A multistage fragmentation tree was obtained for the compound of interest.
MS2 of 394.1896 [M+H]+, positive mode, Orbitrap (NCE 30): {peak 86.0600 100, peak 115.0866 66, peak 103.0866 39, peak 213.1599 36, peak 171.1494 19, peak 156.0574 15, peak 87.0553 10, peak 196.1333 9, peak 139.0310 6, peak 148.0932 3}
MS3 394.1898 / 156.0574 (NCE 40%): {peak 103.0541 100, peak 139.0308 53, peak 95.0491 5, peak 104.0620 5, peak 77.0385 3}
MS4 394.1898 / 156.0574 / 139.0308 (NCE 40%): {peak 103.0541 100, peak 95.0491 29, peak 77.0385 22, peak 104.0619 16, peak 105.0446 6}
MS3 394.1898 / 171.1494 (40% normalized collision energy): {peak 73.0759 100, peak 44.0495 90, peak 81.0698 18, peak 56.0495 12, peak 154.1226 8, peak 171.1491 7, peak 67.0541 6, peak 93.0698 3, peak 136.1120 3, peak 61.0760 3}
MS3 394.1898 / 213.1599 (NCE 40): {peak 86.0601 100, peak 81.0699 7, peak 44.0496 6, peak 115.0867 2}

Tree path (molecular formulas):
C20H29ClN3O3+, minus C12H18N2O3 gives C8H11ClN+, minus H3N gives C8H8Cl+
C20H29ClN3O3+, minus C11H10ClNO2 gives C9H19N2O+
C20H29ClN3O3+, minus C9H8ClNO gives C11H21N2O2+
- Formula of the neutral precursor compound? C20H28ClN3O3
- Name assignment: 7-acetyl-N-[2-(4-chlorophenyl)ethyl]-3-oxa-7,10-diazaspiro[5.6]dodecane-10-carboxamide
- Which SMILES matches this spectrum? CC(=O)N1CCN(C(=O)NCCc2ccc(Cl)cc2)CCC12CCOCC2
